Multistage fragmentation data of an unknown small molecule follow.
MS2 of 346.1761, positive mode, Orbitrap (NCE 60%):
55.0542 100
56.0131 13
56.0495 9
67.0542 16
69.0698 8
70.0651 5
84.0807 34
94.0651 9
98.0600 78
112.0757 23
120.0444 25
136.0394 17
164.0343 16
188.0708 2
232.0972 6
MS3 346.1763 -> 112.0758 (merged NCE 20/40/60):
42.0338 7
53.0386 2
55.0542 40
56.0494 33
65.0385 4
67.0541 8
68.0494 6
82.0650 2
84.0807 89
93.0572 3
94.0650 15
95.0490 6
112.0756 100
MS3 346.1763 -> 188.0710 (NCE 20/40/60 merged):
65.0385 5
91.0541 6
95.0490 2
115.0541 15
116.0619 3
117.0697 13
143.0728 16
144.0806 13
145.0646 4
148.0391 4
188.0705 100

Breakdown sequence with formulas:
C18H24N3O4+ -(C12H14N2O3)-> C6H10NO+
C18H24N3O4+ -(C7H14N2O2)-> C11H10NO2+
1. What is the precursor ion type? [M+H]+
2. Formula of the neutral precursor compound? C18H23N3O4
3. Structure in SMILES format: O=C(O)c1ccc(NC(=O)C2CCN(C(=O)N3CCCC3)CC2)cc1
